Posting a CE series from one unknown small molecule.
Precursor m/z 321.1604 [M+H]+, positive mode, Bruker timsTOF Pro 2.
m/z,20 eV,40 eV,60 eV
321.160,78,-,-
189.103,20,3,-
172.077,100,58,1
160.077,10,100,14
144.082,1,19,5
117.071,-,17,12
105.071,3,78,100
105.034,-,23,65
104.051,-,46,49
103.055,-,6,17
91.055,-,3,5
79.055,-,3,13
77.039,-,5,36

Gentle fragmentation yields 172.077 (C11H10NO+) as the main ion, while stronger fragmentation makes 105.071 (C8H9+) the main ion.
Label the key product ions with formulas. 189.103 C11H13N2O+, 172.077 C11H10NO+, 160.077 C10H10NO+, 144.082 C10H10N+, 117.071 C9H9+, 105.071 C8H9+, 104.051 C7H6N+, 103.055 C8H7+
Which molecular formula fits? C20H20N2O2
Propose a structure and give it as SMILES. Cc1ccccc1CC(=O)NCCc1coc(-c2ccccc2)n1
